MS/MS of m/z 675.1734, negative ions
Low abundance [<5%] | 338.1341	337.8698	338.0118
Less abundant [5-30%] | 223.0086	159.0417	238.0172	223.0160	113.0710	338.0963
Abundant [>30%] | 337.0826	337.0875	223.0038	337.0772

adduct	[2M-H]-
neutral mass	338.0912
formula	C13H17F3N2O3S
fragments	113.0710 C5H9N2O-
smiles	Cc1ccc(S(=O)(=O)NCC(=O)NC(C)C)cc1C(F)(F)F
instrument	Bruker timsTOF Pro 2
collision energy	60 eV
ccs	237.1
